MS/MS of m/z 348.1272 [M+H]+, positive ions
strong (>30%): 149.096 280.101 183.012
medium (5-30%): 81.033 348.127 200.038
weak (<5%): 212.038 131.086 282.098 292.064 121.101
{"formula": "C18H21NO4S", "rdbe": "9", "smiles": "CS(=O)(=O)c1cccc(C(=O)N2CCC(C)CC2c2ccco2)c1", "instrument": "Bruker timsTOF Pro 2", "collision_energy": "20 eV", "ccs": "183.0"}
